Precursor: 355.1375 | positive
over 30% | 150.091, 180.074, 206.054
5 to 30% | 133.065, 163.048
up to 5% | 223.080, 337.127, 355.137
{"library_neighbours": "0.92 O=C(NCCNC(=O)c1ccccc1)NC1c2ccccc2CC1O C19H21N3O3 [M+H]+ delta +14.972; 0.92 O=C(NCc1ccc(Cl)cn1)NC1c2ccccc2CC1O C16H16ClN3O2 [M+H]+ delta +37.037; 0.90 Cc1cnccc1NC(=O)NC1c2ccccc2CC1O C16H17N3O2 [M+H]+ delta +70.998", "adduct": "[M+H]+", "formula": "C16H17F3N4O2", "fragments": "337.127 C16H16F3N4O+; 223.080 C7H10F3N4O+; 206.054 C7H7F3N3O+; 180.074 C6H9F3N3+; 163.048 C6H6F3N2+; 150.091 C9H12NO+; 133.065 C9H9O+", "smiles": "O=C(NCc1nccn1CC(F)(F)F)NC1c2ccccc2CC1O", "instrument": "Orbitrap ID-X", "collision_energy": "20% (normalized)"}
